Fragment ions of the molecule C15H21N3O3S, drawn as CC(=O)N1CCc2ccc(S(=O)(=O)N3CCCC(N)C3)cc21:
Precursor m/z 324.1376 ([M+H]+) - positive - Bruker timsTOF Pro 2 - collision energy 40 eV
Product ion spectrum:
intense: [160.0764 [C10H10NO+] 118.0655 [C8H8N+]]
moderate: [224.0385 [C10H10NO3S+]]
faint: [253.0653 [C11H13N2O3S+] 117.0578 [C8H7N+]]
